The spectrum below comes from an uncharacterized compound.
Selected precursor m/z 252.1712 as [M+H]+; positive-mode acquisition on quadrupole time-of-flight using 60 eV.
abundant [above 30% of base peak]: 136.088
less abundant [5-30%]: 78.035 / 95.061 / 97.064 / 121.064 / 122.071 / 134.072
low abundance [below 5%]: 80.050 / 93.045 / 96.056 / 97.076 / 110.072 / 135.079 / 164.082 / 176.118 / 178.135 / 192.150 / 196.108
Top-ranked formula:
C13H21N3O2
Contained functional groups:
ester, methoxy
Structure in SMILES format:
COC(=O)C1CCc2nnc(CC(C)(C)C)n2C1
